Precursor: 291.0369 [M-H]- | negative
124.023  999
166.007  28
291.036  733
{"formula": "C14H13ClN2OS", "fragments": "124.023 C6H6NS-", "smiles": "Cc1cccc(Cl)c1NC(=O)c1cnc(C2CC2)s1", "instrument": "Bruker timsTOF Pro 2", "collision_energy": "20 eV", "ccs": "168.7"}
